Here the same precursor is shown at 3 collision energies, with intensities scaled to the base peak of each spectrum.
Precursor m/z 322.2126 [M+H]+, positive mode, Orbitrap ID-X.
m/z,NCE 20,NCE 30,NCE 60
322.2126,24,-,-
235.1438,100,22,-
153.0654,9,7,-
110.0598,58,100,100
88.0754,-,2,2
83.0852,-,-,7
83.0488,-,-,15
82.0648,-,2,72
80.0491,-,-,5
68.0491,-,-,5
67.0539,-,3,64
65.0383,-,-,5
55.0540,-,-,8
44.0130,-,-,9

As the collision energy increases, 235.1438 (C13H19N2O2+) gives way to 110.0598 (C6H8NO+) as the dominant ion.
1. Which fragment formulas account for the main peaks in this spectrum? 235.1438 C13H19N2O2+; 110.0598 C6H8NO+; 83.0488 C5H7O+; 82.0648 C5H8N+; 67.0539 C5H7+
2. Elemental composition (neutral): C17H27N3O3
3. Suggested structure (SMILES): O=C(NCC(c1ccco1)N1CCOCC1)NC1CCCCC1
